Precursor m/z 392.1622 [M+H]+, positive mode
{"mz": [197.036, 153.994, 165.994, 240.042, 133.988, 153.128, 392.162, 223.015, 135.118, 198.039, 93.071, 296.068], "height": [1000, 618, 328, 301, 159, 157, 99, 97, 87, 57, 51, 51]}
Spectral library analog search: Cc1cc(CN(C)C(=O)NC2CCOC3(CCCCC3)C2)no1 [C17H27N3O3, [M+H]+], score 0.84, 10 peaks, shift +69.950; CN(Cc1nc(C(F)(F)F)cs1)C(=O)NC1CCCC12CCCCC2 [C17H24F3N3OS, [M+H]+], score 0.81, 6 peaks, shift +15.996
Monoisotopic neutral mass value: 391.1541
Which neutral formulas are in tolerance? C17H24F3N3O2S (+2.0 ppm), C11H29N5O6S2 (-2.6 ppm), C15H28ClF2NO6 (-6.1 ppm), C14H20F3N7O3 (-7.8 ppm), C16H23F6NO3 (-8.4 ppm); 110 CHNOPSFCl formulas within 10 ppm
What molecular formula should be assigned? C17H24F3N3O2S
For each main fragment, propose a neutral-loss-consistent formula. 240.042 C7H9F3N3OS+; 197.036 C6H8F3N2S+; 165.994 C5H3F3NS+; 153.994 C4H3F3NS+; 153.128 C10H17O+
Best-matching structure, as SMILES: CN(Cc1nc(C(F)(F)F)cs1)C(=O)NC1CCOC2(CCCCC2)C1
Instrument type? Bruker timsTOF Pro 2
Which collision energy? 20/40/60 eV combined
CCS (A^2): 184.3
